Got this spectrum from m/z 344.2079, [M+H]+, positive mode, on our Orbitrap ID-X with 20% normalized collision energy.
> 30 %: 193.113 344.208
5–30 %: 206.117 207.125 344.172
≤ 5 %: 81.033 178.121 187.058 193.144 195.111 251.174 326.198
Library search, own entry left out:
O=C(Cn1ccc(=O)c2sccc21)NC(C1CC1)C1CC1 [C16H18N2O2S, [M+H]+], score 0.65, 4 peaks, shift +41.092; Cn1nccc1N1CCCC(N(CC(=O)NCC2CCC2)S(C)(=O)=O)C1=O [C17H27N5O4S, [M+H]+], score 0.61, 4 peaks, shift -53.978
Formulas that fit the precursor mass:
C14H30FNO7 (0.0 ppm), C18H25N5O2 (-0.6 ppm), C10H29N7O4S (+1.3 ppm), C10H27ClFN9O (-1.4 ppm), C15H31F2NO3S (+3.9 ppm); 14 CHNOPSFCl formulas within 5 ppm
Deduce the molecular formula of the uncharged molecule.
C18H25N5O2
Inferred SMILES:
Cc1noc(C)c1CCC(=O)N1CCC(c2nc(C3CC3)n[nH]2)CC1
Library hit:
1-[4-(5-CYCLOPROPYL-4H-1,2,4-TRIAZOL-3-YL)PIPERIDIN-1-YL]-3-(3,5-DIMETHYL-1,2-OXAZOL-4-YL)PROPAN-1-ONE
